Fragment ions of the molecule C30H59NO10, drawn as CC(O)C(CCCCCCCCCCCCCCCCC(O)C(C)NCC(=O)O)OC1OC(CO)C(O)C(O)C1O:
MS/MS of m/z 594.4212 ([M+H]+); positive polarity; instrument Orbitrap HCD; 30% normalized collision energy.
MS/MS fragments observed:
m/z|intensidad|asignación
76.0390|12|C2H6NO2+
85.0280|5|C4H5O2+
95.0851|3|C7H11+
97.1008|3|C7H13+
102.0546|16|C4H8NO2+
303.3046|3|C22H39+
368.3518|5|C23H46NO2+
378.3368|9|C24H44NO2+
396.3479|34|C24H46NO3+
414.3584|40|C24H48NO4+
432.3687|100|C24H50NO5+
